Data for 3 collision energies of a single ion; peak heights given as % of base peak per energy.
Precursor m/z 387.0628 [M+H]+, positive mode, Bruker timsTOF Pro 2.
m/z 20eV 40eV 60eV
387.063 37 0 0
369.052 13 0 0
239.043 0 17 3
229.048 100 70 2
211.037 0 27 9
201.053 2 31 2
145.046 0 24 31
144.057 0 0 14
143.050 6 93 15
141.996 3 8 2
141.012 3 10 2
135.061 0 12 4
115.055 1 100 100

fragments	369.052 C16H12F3N2O3S+, 229.048 C11H8F3O2+, 211.037 C11H6F3O+, 201.053 C10H8F3O+, 145.046 C7H7F2O+, 144.057 C10H8O+
formula	C16H13F3N2O4S
name	2-[({2-[2-(trifluoromethoxy)phenyl]cyclopropyl}formamido)methyl]-1,3-thiazole-4-carboxylic acid
smiles	c1cccc(OC(F)(F)F)c1C1CC1C(=O)NCc1nc(C(=O)O)cs1
